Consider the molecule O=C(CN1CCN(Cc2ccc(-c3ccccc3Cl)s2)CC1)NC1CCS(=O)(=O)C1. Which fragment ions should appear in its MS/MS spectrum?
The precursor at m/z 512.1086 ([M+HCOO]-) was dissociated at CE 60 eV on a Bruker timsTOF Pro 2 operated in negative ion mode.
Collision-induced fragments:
Product m/z	63.9627	78.9856	99.0572	192.9880	374.1052	374.1106	374.1165	390.1048
height	0.76	1.00	0.02	0.03	0.04	0.17	0.05	0.03
